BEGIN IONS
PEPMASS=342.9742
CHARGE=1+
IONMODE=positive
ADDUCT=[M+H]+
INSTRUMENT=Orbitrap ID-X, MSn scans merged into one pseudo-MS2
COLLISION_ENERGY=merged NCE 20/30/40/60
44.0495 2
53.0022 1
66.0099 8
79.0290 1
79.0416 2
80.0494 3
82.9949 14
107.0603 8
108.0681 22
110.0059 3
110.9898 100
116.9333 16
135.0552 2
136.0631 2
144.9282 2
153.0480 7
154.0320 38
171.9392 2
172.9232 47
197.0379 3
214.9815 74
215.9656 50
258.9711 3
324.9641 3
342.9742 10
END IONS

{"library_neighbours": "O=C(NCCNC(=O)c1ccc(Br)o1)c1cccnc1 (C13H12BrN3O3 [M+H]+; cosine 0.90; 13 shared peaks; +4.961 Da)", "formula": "C12H11BrN2O3S", "smiles": "O=C(NCCNC(=O)c1cccs1)c1ccc(Br)o1"}
